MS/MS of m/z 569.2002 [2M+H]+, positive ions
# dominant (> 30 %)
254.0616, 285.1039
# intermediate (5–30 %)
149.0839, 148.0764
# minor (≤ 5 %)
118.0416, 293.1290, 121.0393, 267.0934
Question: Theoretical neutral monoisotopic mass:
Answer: 284.0961
Question: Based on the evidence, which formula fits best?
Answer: C16H13FN2O2
Question: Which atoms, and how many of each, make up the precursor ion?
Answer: C32H27F2N4O4+
Question: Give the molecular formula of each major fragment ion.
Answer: 285.1039 C16H14FN2O2+; 254.0616 C15H9FNO2+
Question: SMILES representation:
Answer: CNC(=O)c1ccc(COc2cccc(F)c2C#N)cc1
Question: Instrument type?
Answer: Bruker timsTOF Pro 2
Question: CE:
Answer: 40 eV
Question: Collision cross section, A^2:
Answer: 225.8
